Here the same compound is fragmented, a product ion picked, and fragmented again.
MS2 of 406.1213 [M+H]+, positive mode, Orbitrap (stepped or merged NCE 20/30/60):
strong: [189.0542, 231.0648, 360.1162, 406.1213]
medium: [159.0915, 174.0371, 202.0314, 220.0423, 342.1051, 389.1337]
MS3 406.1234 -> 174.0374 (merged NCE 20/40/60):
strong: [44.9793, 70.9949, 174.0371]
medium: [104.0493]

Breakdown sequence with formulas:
C22H20N3O3S+ -(C12H12N2O3)-> C10H8NS+
Determine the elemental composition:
C22H19N3O3S
What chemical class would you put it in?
Organic acids and derivatives > Carboxylic acids and derivatives
Tentative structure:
n1c(CC(=O)NC(Cc2c[nH]c3ccccc23)C(=O)O)csc1-c1ccccc1
